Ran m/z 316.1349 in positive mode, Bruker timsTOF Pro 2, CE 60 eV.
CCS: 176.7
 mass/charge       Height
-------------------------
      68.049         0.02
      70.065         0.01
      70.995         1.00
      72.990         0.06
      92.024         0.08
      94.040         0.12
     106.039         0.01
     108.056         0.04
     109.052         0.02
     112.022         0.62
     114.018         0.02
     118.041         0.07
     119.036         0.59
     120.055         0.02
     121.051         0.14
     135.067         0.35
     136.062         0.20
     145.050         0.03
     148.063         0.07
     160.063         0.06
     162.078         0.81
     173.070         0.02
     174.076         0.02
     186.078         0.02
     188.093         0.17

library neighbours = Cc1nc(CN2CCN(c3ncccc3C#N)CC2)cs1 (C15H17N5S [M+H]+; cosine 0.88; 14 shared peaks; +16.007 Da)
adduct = [M+H]+
neutral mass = 315.1266
candidate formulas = C8H16F3N7O3 (+3.0 ppm), C14H17N7S (+3.2 ppm), C13H16F3N5O (-9.7 ppm); 42 CHNOPSFCl formulas within 10 ppm
formula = C14H17N7S
fragments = 188.093 C9H10N5+; 162.078 C7H8N5+; 136.062 C5H6N5+; 119.036 C5H3N4+; 112.022 C5H6NS+
groups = tertiary amine, piperazine, imidazole, thiazole, pyrimidine
smiles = Cc1nc(CN2CCN(c3ncnc4nc[nH]c34)CC2)cs1
